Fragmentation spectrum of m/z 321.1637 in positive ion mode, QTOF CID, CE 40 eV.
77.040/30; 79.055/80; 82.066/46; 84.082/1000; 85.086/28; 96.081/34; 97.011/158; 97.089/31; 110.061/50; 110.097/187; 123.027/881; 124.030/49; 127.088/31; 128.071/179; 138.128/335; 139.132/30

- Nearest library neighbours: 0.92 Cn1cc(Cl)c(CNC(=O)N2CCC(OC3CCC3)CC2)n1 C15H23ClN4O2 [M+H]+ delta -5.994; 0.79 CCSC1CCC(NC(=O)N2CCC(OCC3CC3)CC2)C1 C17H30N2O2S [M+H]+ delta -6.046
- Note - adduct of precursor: [M+H]+
- Candidate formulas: C10H24N8S2 (-0.3 ppm), C17H24N2O2S (+1.8 ppm), C10H21FN8OS (+6.6 ppm), C9H21ClN10O (-7.5 ppm); 34 CHNOPSFCl formulas within 10 ppm
- What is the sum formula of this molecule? C17H24N2O2S
- Contained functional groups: urea, piperidine, thiophene
- SMILES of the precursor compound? O=C(NC1CC1c1ccsc1)N1CCC(OC2CCC2)CC1
